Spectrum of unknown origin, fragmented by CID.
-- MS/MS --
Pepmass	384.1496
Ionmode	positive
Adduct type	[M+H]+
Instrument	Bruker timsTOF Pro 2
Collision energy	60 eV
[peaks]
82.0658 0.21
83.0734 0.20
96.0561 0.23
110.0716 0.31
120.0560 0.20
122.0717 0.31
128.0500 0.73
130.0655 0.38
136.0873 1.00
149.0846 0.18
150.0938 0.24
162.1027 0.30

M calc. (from [M+H]+): 384.1496 - 1.0073 = 383.1423 Da
101 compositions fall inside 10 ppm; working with C19H21N5O2S (+1.9 ppm; RDBE 12).
Working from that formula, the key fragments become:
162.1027 C9H12N3+, loss of C10H10N2O2S
136.0873 C7H10N3+, loss of C12H12N2O2S
130.0655 C9H8N+, loss of C10H14N4O2S
128.0500 C9H6N+, loss of C10H16N4O2S
122.0717 C6H8N3+, loss of C13H14N2O2S
110.0716 C5H8N3+, loss of C14H14N2O2S
96.0561 C4H6N3+, loss of C15H16N2O2S
Putative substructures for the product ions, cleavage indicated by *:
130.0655 *c1cnc2ccccc2c1
128.0500 *c1cnc2ccccc2c1
122.0717 *C(*)c1nncn1C1CC1
110.0716 *c1nncn1C1CC1
Formula C19H21N5O2S - structure c12ccccc1ncc(S(=O)(=O)N1CCCC(c3nncn3C3CC3)C1)c2.
